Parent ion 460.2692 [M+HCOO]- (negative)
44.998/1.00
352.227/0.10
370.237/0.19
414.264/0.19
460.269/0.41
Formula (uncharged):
C25H37NO4
Peak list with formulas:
414.264 C25H36NO4-; 370.237 C23H32NO3-; 352.227 C23H30NO2-
What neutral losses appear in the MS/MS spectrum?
CH2O2 (formic acid from the adduct) to 414.264
Name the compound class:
Lipids and lipid-like molecules > Fatty Acyls > Eicosanoids
Structure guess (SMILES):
CCNC(=O)CCCC=CCC1C(O)CC(O)C1C=CC(O)CCc1ccccc1
Identify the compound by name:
Bimatoprost
MS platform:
Orbitrap ID-X
Energy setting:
NCE 15/20/60 merged
